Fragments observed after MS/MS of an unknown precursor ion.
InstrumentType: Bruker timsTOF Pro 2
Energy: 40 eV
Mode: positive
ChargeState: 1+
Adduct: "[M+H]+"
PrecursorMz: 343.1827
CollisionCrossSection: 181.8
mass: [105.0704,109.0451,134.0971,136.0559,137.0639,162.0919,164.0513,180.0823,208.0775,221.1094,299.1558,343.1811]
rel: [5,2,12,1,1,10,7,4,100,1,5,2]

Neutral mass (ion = [M+H]+): 343.1827 - 1.0073 = 342.1754 Da.
Tolerance 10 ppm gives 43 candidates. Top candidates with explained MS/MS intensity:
C17H24F2N2O3 -0.2 ppm, 100%
C20H23FN2O2 +3.1 ppm, 100%
C15H24ClFN6 +5.6 ppm, 100%
C17H27FN2O2S -6.7 ppm, 100%
C13H20F2N8O +7.6 ppm, 100%
Peak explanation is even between C20H23FN2O2 and C17H24F2N2O3. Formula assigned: C20H23FN2O2 (+3.1 ppm, RDBE 10).
Reading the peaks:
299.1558 C18H20FN2O+, loss of C2H4O
208.0775 C11H11FNO2+, loss of C9H13N
180.0823 C10H11FNO+, loss of C10H13NO
164.0513 C9H7FNO+, loss of C11H17NO
162.0919 C10H12NO+, loss of C10H12FNO
105.0704 C8H9+, loss of C12H15FN2O2
The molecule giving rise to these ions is c1(F)cc(C(=O)N(C)c2cccc(C)c2C)ccc1N1CCOCC1 (C20H23FN2O2).
